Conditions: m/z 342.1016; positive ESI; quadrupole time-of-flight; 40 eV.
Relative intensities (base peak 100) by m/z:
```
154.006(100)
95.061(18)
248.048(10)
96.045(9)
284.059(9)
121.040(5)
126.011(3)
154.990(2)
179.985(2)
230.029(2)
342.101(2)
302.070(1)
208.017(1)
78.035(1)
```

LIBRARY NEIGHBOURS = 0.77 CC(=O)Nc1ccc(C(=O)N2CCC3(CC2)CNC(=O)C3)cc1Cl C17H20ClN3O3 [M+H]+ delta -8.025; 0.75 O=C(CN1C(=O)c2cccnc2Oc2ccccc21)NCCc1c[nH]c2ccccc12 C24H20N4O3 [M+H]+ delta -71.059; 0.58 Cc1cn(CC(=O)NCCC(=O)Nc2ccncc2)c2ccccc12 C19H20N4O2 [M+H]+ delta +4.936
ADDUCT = [M+H]+
NEUTRAL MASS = 341.0931
FORMULA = C18H16ClN3O2
FRAGMENTS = 284.059 C15H11ClN3O+, 248.048 C13H11ClNO2+, 154.006 C7H5ClNO+, 121.040 C6H5N2O+, 95.061 C5H7N2+
NAME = 2-chloro-4-(hex-5-ynamido)-N-(pyridin-3-yl)benzamide
SMILES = C#CCCCC(=O)Nc1ccc(C(=O)Nc2cccnc2)c(Cl)c1
